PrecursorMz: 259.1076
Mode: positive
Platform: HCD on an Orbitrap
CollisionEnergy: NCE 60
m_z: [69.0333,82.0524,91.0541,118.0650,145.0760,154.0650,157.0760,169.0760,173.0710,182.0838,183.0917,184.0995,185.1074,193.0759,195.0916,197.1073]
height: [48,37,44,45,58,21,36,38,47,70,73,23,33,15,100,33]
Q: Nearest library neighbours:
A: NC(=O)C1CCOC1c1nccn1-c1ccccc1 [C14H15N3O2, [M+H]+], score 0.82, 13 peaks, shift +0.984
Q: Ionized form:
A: [M+H]+
Q: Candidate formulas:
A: C14H14N2O3 (-0.5 ppm), C6H16ClFN6O2 (-1.6 ppm), C8H20Cl2N4O (-4.2 ppm); 13 CHNOPSFCl formulas within 5 ppm
Q: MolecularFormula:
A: C14H14N2O3
Q: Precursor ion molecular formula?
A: C14H15N2O3+
Q: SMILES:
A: O=C(O)C1CCOC1c1nccn1-c1ccccc1
